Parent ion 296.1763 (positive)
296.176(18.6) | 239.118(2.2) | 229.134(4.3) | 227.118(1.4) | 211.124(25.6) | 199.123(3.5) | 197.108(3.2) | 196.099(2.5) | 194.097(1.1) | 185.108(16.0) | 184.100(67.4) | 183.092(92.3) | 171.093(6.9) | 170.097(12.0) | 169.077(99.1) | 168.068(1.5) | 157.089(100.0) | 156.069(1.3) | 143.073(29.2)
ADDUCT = [M+H]+
CANDIDATE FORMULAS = C18H21N3O (+1.9 ppm), C12H26ClN3O3 (+9.3 ppm), C15H25N3OS (-9.5 ppm); 16 CHNOPSFCl formulas within 10 ppm
FORMULA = C18H21N3O
FRAGMENTS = 211.124 C14H15N2+; 185.108 C12H13N2+; 184.100 C12H12N2+; 183.092 C12H11N2+; 171.093 C11H11N2+; 170.097 C12H12N+; 169.077 C11H9N2+; 143.073 C10H9N+
RDBE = 10
SMILES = Cc1ccc2nccc(N3CCCC3C(=O)NC3CC3)c2c1
NAME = N-cyclopropyl-1-(6-methylquinolin-4-yl)pyrrolidine-2-carboxamide
INSTRUMENT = Bruker timsTOF Pro 2
COLLISION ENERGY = 40 eV
CCS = 170.2
